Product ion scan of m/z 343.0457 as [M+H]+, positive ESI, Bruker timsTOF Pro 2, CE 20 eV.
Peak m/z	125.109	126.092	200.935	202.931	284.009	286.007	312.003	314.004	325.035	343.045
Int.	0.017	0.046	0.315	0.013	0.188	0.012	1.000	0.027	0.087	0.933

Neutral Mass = 342.0379
Formula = C14H16BrFN2O2
Fragments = 312.003 C13H12BrFNO2+; 284.009 C12H12BrFNO+; 200.935 C7H3BrFO+
Neutral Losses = CH5N (methylamine) to 312.003
Smiles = CNC(=O)C1CCCN(C(=O)c2cc(F)cc(Br)c2)C1
